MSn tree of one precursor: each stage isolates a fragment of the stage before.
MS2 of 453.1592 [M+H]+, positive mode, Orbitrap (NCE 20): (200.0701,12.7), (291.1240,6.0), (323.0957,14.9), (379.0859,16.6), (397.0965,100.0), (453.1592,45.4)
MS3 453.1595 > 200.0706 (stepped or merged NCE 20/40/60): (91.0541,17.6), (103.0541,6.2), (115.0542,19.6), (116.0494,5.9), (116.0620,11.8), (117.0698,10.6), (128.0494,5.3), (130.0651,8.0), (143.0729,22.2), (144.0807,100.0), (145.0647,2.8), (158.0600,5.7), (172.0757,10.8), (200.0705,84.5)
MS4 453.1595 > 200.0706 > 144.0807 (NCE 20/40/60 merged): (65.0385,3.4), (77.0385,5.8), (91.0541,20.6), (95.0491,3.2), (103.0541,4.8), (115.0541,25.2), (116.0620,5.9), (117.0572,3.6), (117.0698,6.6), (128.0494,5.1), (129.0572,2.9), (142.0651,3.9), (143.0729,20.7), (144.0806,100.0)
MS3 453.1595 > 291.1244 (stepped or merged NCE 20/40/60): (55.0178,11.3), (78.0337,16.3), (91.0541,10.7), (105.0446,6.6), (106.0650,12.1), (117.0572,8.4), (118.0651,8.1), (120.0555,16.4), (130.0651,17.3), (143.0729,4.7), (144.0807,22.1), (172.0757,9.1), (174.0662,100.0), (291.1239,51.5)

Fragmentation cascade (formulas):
C23H25N4O4S+ -(C11H15N3O2S)-> C12H10NO2+ -(C2O2)-> C10H10N+
Composition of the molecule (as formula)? C23H24N4O4S
Report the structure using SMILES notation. c1cc(-c2nnc(SC3CCc4ccccc4N(CC(=O)OC(C)(C)C)C3=O)o2)ccn1
